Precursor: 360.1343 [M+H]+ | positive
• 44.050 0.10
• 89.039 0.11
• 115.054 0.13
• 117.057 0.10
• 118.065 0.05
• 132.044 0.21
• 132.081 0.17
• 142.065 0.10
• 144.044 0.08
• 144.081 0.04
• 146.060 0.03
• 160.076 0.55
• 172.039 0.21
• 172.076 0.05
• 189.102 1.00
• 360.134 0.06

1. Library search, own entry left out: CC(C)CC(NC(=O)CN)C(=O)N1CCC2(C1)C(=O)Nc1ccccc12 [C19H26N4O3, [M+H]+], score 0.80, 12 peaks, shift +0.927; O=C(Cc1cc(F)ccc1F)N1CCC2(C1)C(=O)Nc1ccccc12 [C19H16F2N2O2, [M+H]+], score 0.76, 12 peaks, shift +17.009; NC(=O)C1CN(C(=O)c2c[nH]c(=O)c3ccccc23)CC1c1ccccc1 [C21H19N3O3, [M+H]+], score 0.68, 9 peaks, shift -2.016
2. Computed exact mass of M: 359.1270
3. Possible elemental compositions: C21H17N3O3 (+0.1 ppm), C13H19ClFN7O2 (-0.7 ppm), C11H15F2N9O3 (+1.2 ppm), C15H18N7O2P (+3.0 ppm), C19H22NO4P (-4.5 ppm); 42 CHNOPSFCl formulas within 5 ppm
4. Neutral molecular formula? C21H17N3O3
5. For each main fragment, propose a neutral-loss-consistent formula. 189.102 C11H13N2O+; 172.039 C10H6NO2+; 160.076 C10H10NO+
6. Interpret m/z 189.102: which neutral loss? C10H5NO2
7. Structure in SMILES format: c1cccc2c(=O)[nH]cc(C(=O)N3CCC4(C3)C(=O)Nc3ccccc34)c12
8. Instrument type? Orbitrap ID-X, MSn scans merged into one pseudo-MS2
9. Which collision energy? merged NCE 15/20/40/60
